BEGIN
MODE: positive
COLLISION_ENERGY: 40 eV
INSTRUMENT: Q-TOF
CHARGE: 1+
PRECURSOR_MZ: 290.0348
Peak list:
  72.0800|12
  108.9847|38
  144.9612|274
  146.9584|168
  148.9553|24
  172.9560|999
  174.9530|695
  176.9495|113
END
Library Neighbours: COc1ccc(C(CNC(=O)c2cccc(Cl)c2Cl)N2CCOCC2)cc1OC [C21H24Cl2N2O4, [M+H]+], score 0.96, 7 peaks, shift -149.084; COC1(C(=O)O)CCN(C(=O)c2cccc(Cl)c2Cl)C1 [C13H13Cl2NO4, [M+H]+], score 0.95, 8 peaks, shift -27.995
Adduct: [M+H]+
Neutral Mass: 289.0272
Candidate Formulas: C12H13Cl2NO3 (+1.0 ppm), C9H12N3O4PS (-3.8 ppm), C9H9FN3O5P (+3.9 ppm), C10H12Cl2F3NO (+9.4 ppm); 48 CHNOPSFCl formulas within 10 ppm
Formula: C12H13Cl2NO3
Fragments: 172.9560 C7H3Cl2O+, 144.9612 C6H3Cl2+, 108.9847 C6H2Cl+
Smiles: CC(C)C(NC(=O)c1ccc(Cl)cc1Cl)C(=O)O
